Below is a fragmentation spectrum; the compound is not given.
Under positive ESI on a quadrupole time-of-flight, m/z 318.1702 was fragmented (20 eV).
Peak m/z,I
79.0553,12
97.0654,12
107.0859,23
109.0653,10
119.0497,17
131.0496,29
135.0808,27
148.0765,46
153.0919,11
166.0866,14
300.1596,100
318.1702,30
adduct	[M+H]+
neutral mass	317.1627
precursor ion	C18H24NO4+
fragments	300.1596 C18H22NO3+, 166.0866 C9H12NO2+, 148.0765 C9H10NO+, 135.0808 C9H11O+, 131.0496 C9H7O+, 119.0497 C8H7O+, 107.0859 C8H11+, 97.0654 C6H9O+
neutral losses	H2O (water) to 300.1596
formula	C18H23NO4
rdbe	8
groups	carboxylic acid, amide, benzene ring
smiles	O=C(O)c1ccc(CCNC(=O)C2CC2C2CCOCC2)cc1
